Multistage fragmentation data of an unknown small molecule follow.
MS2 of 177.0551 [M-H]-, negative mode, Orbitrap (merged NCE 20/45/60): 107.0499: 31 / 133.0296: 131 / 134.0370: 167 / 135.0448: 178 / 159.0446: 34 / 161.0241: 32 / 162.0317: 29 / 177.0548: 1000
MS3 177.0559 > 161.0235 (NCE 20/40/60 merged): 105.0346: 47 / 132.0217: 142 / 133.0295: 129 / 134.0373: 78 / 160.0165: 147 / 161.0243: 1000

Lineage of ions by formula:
C10H9O3- -(CH4)-> C9H5O3-
Formula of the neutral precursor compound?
C10H10O3
To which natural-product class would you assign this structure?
Shikimates and Phenylpropanoids > Phenylpropanoids (C6-C3)
Proposed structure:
CC(=O)C=Cc1ccc(O)c(O)c1
Which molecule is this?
Osmundacetone
Top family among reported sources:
Hymenochaetaceae
